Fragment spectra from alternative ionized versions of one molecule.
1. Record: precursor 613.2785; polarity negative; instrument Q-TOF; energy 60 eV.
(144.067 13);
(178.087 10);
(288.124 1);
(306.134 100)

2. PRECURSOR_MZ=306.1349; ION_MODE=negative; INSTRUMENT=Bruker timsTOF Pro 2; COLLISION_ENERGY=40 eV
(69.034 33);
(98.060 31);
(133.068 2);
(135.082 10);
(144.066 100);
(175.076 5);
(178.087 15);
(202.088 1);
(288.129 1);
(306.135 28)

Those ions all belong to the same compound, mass 307.1429 from 613.2785 as [2M-H]-, 307.1422 from 306.1349 as [M-H]-.
- Which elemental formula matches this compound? C16H21NO5
- Which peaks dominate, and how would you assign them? from the [2M-H]- precursor, 306.134 C16H20NO5-, 178.087 C10H12NO2-, 144.067 C6H10NO3-
- Deduced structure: COc1cccc(C(C)C(=O)N2CCC(O)(C(=O)O)CC2)c1
- What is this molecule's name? 4-hydroxy-1-[2-(3-methoxyphenyl)propanoyl]piperidine-4-carboxylic acid
